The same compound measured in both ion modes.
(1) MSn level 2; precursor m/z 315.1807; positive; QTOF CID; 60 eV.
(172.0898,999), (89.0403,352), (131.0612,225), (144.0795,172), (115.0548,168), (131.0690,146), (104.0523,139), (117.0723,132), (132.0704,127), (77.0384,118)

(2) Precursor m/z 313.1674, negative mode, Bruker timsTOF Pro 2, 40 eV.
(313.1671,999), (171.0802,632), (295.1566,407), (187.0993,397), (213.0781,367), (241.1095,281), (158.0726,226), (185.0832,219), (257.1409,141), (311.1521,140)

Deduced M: 314.1734 from 315.1807 as [M+H]+; 314.1747 from 313.1674 as [M-H]-.
formula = C17H22N4O2
fragments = from the [M+H]+ precursor, 172.0898 C10H10N3+; 89.0403 C7H5+; 77.0384 C6H5+
smiles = Cc1nc(-c2cccc(CNC(=O)C3CCC(O)CC3)c2)n[nH]1
